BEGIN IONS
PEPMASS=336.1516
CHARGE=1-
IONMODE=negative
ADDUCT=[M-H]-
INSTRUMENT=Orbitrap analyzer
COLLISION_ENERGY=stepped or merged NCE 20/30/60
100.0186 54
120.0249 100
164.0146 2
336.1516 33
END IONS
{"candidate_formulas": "C12H21F6N3O (0.0 ppm), C20H20FN3O (-0.5 ppm), C14H28ClN3O2S (-0.6 ppm), C12H22ClF2N7 (-1.3 ppm); 20 CHNOPSFCl formulas within 5 ppm", "formula": "C20H20FN3O", "precursor_ion": "C20H19FN3O-", "fragments": "120.0249 C7H3FN-; 100.0186 C7H2N-", "groups": "amide, aniline nitrogen, nitrile, benzene ring, piperidine, aryl fluoride", "name": "4-cyano-2-fluoro-N-[4-(2-methylpiperidin-1-yl)phenyl]benzamide", "smiles": "CC1CCCCN1c1ccc(NC(=O)c2ccc(C#N)cc2F)cc1"}
